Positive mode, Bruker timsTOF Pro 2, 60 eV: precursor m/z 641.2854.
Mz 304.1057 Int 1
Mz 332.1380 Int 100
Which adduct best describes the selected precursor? [2M+Na]+
Neutral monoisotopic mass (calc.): 309.1477
Provide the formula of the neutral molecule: C18H19N3O2
Equivalents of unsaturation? 11
Candidate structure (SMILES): c1cccc2c1N(C1CC1)CCN2C(=O)c1cccn(C)c1=O
